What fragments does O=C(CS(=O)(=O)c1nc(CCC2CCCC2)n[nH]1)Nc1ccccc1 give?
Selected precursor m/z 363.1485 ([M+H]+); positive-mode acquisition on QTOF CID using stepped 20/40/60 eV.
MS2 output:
strong (>30%): 94.0659 270.0912 363.1494
medium (5-30%): 77.0390 79.0547 81.0704
